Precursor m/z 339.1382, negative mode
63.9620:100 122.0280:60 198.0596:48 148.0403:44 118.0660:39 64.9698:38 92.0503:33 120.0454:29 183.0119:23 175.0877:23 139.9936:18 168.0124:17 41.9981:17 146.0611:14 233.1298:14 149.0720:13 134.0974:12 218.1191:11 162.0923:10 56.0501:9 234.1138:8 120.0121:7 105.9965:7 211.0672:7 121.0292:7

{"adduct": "[M-H]-", "formula": "C16H24N2O4S", "fragments": "198.0596 C9H12NO2S-; 122.0280 C3H8NO2S-; 63.9620 O2S-", "groups": "amide; alcohol; sulfonamide; benzene ring; piperidine", "smiles": "CC(C)NS(=O)(=O)c1ccc(C(=O)N2CCC(C)C(O)C2)cc1", "instrument": "Orbitrap ID-X", "collision_energy": "NCE 60%"}
